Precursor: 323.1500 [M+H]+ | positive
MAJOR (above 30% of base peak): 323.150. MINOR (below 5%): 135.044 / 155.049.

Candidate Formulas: C18H18N4O2 (-0.8 ppm), C9H20FN8O2P (-1.1 ppm), C10H20ClFN8O (-1.7 ppm); 20 CHNOPSFCl formulas within 5 ppm
Formula: C18H18N4O2
Precursor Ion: C18H19N4O2+
Smiles: COc1ccc(C(=O)NCc2cncc(-c3cnn(C)c3)c2)cc1
Instrument: Orbitrap ID-X
Collision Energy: 20% (normalized)
